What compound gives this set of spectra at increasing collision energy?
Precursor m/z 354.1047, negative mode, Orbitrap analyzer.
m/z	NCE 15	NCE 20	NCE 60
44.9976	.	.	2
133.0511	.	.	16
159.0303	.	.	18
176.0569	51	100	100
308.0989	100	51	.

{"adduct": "[M+HCOO]-", "fragments": "308.0989 C12H14N5O5-; 133.0511 C5H9O4-", "formula": "C12H15N5O5", "class": "Pyrrolopyrimidine nucleosides and nucleotides", "name": "sangivamycin", "smiles": "NC(=O)c1cn(C2OC(CO)C(O)C2O)c2ncnc(N)c12"}
